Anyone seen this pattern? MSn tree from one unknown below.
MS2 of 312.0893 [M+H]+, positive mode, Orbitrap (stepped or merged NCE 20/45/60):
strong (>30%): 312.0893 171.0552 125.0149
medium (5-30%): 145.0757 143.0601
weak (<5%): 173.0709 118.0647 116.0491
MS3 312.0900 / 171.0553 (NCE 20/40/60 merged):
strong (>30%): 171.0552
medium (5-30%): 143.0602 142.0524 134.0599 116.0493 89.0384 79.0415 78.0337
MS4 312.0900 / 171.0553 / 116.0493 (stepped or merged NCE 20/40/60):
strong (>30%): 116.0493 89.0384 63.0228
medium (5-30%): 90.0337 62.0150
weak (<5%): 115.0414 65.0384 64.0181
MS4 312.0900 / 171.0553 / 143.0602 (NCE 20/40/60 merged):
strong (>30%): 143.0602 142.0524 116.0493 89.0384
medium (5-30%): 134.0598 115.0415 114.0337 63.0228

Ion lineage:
C17H15ClN3O+, minus C7H8ClN gives C10H7N2O+, minus C2HNO gives C8H6N+
C17H15ClN3O+, minus C7H8ClN gives C10H7N2O+, minus CO gives C9H7N2+
Question: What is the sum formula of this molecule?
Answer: C17H14ClN3O
Question: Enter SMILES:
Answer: O=C(NCc1cccc(Cl)c1)c1cccn1-c1cccnc1
Question: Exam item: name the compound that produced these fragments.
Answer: N-[(3-CHLOROPHENYL)METHYL]-1-(PYRIDIN-3-YL)-1H-PYRROLE-2-CARBOXAMIDE
